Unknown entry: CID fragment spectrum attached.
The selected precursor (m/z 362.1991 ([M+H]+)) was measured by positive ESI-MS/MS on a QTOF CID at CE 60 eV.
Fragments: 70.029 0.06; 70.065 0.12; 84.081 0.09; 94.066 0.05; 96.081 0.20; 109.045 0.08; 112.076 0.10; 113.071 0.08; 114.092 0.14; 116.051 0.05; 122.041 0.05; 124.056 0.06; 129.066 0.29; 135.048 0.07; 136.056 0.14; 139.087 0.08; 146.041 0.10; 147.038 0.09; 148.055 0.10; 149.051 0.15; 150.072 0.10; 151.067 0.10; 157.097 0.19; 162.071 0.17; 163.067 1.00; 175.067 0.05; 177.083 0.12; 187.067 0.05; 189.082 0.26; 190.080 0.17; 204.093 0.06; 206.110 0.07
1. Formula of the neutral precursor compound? C18H24FN5O2
2. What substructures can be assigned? secondary amine; aniline nitrogen; nitrile; urea; benzene ring; piperazine; aryl fluoride
3. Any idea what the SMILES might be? N#Cc1c(F)cccc1N1CCN(C(=O)NCC2CNCCCO2)CC1
